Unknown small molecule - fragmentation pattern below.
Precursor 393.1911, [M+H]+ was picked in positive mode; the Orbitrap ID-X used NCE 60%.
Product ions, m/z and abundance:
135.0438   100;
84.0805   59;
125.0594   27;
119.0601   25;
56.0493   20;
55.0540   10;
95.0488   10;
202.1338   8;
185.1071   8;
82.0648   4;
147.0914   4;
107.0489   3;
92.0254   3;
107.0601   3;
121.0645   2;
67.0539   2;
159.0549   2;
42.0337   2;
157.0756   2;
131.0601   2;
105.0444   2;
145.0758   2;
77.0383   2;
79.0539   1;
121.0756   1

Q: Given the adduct [M+H]+, what is the neutral mass? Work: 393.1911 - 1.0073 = 392.1838 Da.
Searched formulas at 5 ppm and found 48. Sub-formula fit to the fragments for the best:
C16H25N8O2P 0.0 ppm, 100%
C17H24F4N4O2 +0.7 ppm, 96%
C15H21FN10O2 +1.3 ppm, 100%
C22H24N4O3 -2.6 ppm, 100%
C13H26FN8O3P -2.9 ppm, 99%
Coverage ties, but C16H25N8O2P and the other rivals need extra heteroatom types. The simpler C22H24N4O3 is right (-2.6 ppm; RDBE 13).
Main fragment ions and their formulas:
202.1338 C12H16N3+, loss of C10H9NO3
135.0438 C8H7O2+, loss of C14H18N4O; methylenedioxybenzyl or methoxybenzoyl
119.0601 C7H7N2+, loss of C15H18N2O3
95.0488 C6H7O+, loss of C16H18N4O2
84.0805 C5H10N+, loss of C17H15N3O3; tetrahydropyridinium (piperidine type)
56.0493 C3H6N+, loss of C19H19N3O3
55.0540 C4H7+, loss of C18H18N4O3
Fragment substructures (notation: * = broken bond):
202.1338 *N1CCC(c2c[nH]c3ncccc23)CC1
135.0438 *C(=O)c1cccc(OC)c1
119.0601 *c1c[nH]c2ncccc12
95.0488 *Oc1cccc(*)c1
This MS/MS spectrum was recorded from C1CC(c2c[nH]c3ncccc23)CCN1C(=O)CNC(=O)c1cccc(OC)c1, which has the formula C22H24N4O3.
